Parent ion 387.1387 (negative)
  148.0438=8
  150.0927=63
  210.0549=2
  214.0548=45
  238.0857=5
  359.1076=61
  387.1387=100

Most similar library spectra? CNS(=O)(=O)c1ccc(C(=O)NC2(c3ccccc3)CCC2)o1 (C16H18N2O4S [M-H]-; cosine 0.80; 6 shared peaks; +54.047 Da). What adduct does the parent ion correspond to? [M-H]-. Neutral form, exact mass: 388.1457. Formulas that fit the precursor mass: C20H30ClFS2 (-0.4 ppm), C15H27F2O7P (-0.7 ppm), C20H24N2O4S (+0.8 ppm), C12H23ClF6N4O (-1.2 ppm), C11H24N4O11 (+4.7 ppm); 125 CHNOPSFCl formulas within 10 ppm. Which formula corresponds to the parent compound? C20H24N2O4S. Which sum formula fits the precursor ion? C20H23N2O4S-. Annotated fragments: 359.1076 C18H19N2O4S-, 238.0857 C15H12NO2-, 214.0548 C9H12NO3S-, 148.0438 C5H10NO2S-. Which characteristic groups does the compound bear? amide; sulfonamide; benzene ring; piperidine; furan. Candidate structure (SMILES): O=C(NC1(c2ccccc2)CCC1)c1ccc(S(=O)(=O)N2CCCCC2)o1. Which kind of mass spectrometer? Bruker timsTOF Pro 2. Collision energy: 20 eV. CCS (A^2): 192.2.
